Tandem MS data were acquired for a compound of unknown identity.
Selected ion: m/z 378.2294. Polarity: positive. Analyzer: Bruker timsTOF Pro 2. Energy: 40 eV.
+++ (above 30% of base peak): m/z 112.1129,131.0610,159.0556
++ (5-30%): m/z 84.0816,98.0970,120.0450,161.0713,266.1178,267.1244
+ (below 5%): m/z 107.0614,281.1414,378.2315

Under [M+H]+, neutral M equals 378.2294 - 1.0073 = 377.2221 Da.
Exam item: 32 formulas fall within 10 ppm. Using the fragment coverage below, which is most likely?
C22H27N5O +1.5 ppm, 100%
C20H32N3O2P -2.9 ppm, 94%
C21H32ClN3O -3.4 ppm, 94%
Since C22H27N5O explains more fragment intensity than any rival, it was chosen (+1.5 ppm, RDBE 12).
Main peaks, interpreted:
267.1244 C15H15N4O+, loss of C7H13N
266.1178 C15H14N4O+, loss of C7H14N
161.0713 C9H9N2O+, loss of C13H19N3
159.0556 C9H7N2O+, loss of C13H21N3
131.0610 C8H7N2+, loss of C14H21N3O
120.0450 C7H6NO+, loss of C15H22N4
112.1129 C7H14N+, loss of C15H14N4O
98.0970 C6H12N+, loss of C16H16N4O
84.0816 C5H10N+, loss of C17H18N4O
The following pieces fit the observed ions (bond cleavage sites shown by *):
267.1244 *N(Cc1ccncc1)C(=O)c1ccc2cnc(C)n2c1
266.1178 *N(Cc1ccncc1)C(=O)c1ccc2cnc(C)n2c1
161.0713 *C(=O)c1ccc2cnc(C)n2c1
159.0556 *C(=O)c1ccc2cnc(C)n2c1
Record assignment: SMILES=CCN1CCCC1CN(Cc1ccncc1)C(=O)c1ccc2cnc(C)n2c1; formula=C22H27N5O
Exact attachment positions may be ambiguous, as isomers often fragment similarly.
